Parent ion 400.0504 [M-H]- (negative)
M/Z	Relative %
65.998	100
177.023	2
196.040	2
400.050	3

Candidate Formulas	C18H13F2N5S2 (-0.9 ppm), C11H17ClFN5O6S (+1.2 ppm), C20H11N5O3S (-1.5 ppm), C13H16F4N3O3PS (-2.3 ppm), C12H10ClF2N9O3 (+3.4 ppm); 103 CHNOPSFCl formulas within 5 ppm
Formula	C20H11N5O3S
Smiles	C1(=O)N=C2SC(c3ccncc3)=NN2C(=N)C1=Cc1coc2ccccc2c1=O
Instrument	Orbitrap ID-X
Collision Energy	NCE 30%
